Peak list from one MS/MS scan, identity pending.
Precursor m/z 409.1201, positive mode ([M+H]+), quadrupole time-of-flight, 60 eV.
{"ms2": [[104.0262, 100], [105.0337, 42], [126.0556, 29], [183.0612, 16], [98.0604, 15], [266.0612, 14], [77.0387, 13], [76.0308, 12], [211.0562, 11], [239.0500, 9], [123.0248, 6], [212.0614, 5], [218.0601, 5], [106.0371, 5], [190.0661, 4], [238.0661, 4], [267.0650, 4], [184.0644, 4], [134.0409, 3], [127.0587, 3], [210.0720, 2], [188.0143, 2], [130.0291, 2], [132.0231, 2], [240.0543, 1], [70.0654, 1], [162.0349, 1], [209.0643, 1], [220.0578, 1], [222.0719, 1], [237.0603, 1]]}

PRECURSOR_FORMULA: C22H18FN2O5+. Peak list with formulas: 266.0612 C16H9FNO2+; 105.0337 C7H5O+; 104.0262 C7H4O+; 98.0604 C5H8NO+; 77.0387 C6H5+. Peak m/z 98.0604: C5H8NO+. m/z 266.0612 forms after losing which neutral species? C6H9NO3. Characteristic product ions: 105.0337 = benzoyl, 77.0387 = phenyl. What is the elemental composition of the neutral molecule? C22H17FN2O5. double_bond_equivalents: 15. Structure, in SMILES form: O=C(OCCN1C(=O)CCC1=O)c1ccccc1-c1ncc(-c2ccc(F)cc2)o1.
